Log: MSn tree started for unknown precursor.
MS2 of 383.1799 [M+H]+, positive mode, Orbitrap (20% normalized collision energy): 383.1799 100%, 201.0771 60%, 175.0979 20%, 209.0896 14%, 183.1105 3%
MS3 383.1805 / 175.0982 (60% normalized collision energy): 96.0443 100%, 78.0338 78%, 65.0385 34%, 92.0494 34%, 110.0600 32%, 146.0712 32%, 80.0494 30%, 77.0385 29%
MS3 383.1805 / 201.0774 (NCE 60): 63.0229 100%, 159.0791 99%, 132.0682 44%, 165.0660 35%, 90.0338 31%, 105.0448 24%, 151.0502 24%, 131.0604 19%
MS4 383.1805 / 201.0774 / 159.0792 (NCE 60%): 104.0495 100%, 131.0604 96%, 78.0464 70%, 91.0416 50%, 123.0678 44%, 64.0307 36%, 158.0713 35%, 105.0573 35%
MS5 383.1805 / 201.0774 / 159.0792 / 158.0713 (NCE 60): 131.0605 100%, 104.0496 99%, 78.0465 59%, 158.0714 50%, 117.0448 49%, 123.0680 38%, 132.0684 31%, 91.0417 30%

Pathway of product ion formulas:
C17H22F3N6O+, minus C8H11F3N2O gives C9H11N4+
C17H22F3N6O+, minus C7H13F3N2 gives C10H9N4O+, minus CNO gives C9H9N3+, minus H gives C9H8N3+
1. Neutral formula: C17H21F3N6O
2. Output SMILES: C1CC(CNC(=O)NCc2ccnc(-n3ccnc3)c2)CN1CC(F)(F)F
